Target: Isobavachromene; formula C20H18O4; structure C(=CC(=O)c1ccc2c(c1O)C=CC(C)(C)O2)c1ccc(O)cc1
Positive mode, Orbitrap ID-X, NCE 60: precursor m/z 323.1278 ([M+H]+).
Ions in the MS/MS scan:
dominant [above 30% of base peak] | 161.023 [C9H5O3+] / 203.070 [C12H11O3+]
intermediate [5-30%] | 91.054 [C7H7+] / 119.049 [C8H7O+] / 119.085 [C9H11+] / 129.070 [C10H9+] / 147.044 [C9H7O2+] / 147.080 [C10H11O+] / 149.023 / 151.039 / 160.052 [C10H8O2+] / 161.059 [C10H9O2+] / 163.039 [C9H7O3+] / 167.034 / 175.075 [C11H11O2+] / 185.059 [C12H9O2+]
